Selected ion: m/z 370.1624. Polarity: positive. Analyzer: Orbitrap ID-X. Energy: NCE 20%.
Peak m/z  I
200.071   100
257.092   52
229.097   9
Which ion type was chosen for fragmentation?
[M+H]+
Formula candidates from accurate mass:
C17H19N7O3 (+0.5 ppm), C15H21F2N7S (+1.1 ppm), C15H32NO3PS2 (-2.7 ppm), C16H29ClFNO3S (+2.9 ppm); 35 CHNOPSFCl formulas within 5 ppm
Which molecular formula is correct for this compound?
C17H19N7O3
Structure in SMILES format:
CC12CCC(=O)N1c1ccccc1C(=O)N2CC(=O)NCCn1ncnn1
